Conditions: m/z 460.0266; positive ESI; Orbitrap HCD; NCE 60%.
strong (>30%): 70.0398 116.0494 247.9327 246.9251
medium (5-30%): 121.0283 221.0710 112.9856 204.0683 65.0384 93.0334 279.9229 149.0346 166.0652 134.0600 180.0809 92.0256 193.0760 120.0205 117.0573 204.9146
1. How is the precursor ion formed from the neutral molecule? [M+H]+
2. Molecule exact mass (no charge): 459.0192
3. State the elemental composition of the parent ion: C18H15IN5O2+
4. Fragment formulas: 246.9251 C7H4IO2+; 134.0600 C8H8NO+; 117.0573 C8H7N+; 116.0494 C8H6N+; 70.0398 C2H4N3+
5. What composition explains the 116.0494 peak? C8H6N+
6. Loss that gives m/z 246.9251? C11H11N5
7. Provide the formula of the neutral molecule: C18H14IN5O2
8. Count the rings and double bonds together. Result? 14
9. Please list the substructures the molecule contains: methoxy, nitrile, benzene ring
10. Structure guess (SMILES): COc1cc(C=Nn2cnnc2)cc(I)c1OCc1ccccc1C#N
